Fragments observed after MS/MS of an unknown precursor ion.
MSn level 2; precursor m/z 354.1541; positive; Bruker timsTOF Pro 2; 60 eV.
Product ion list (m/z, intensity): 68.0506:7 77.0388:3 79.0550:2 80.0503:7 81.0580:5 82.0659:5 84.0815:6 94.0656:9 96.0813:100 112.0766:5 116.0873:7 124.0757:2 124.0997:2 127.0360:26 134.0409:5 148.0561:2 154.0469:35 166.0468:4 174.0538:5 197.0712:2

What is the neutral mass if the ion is [M+H]+? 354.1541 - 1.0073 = 353.1468 Da.
Formula: C16H18F3N5O, +1.4 ppm, RDBE 9 (one of 55 candidates at 10 ppm).
My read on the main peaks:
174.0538 C8H7F3N+, loss of C8H12N4O
96.0813 C6H10N+, loss of C10H9F3N4O
94.0656 C6H8N+, loss of C10H11F3N4O
84.0815 C5H10N+, loss of C11H9F3N4O; tetrahydropyridinium (piperidine type)
68.0506 C4H6N+, loss of C12H13F3N4O
Formula C16H18F3N5O - structure O=C(CN1CCCC(n2ccnn2)C1)Nc1ccccc1C(F)(F)F.
